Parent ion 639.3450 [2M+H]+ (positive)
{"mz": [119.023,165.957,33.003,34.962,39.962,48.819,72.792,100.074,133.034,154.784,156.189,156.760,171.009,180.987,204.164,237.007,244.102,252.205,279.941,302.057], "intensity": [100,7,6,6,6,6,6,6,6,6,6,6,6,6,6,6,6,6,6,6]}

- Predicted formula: C20H21N3O
- Give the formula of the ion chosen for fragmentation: C40H43N6O2+
- Write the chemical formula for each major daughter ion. 119.023 C6H3N2O+
- Candidate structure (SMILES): N#Cc1cc(C(=O)N2CC3(CCCCC3)C2c2ccccc2)c[nH]1
- Instrument: Bruker timsTOF Pro 2
- CE: 60 eV
- CCS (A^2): 255.1
